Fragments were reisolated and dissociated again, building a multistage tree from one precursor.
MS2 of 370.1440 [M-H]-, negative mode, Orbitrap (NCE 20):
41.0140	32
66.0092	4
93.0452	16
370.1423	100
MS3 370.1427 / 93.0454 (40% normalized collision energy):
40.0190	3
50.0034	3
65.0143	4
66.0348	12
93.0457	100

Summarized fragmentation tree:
C19H21ClN5O-, minus C14H16ClN3O gives C5H5N2-
{"formula": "C19H22ClN5O", "smiles": "N#CNC(=NCCCCCCOc1ccc(Cl)cc1)Nc1ccncc1"}
